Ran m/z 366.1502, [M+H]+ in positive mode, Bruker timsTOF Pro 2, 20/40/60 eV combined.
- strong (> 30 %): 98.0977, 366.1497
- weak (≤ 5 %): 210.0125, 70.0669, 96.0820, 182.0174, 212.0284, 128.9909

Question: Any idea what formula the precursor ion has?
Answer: C17H22ClFN5O+
Question: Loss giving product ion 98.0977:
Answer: C11H10ClFN4O
Question: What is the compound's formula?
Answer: C17H21ClFN5O
Question: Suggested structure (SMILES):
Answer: Cc1c(C(=O)N(C)C2CCCN(C)C2)nnn1-c1ccc(F)c(Cl)c1
Question: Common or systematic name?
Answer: 1-(3-chloro-4-fluorophenyl)-N,5-dimethyl-N-(1-methylpiperidin-3-yl)-1H-1,2,3-triazole-4-carboxamide
